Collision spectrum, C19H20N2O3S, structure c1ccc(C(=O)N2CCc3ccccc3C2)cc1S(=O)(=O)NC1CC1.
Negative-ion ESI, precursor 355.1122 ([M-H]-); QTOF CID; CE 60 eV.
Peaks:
63.964 / 100 = O2S-
64.970 / 83 = HO2S-
120.012 / 20 = C3H6NO2S-
123.998 / 19 = C6H4OS-
130.065 / 19 = C9H8N-
139.994 / 37 = C6H4O2S-
236.107 / 44 = C16H14NO-
252.101 / 12
CCS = 187.1
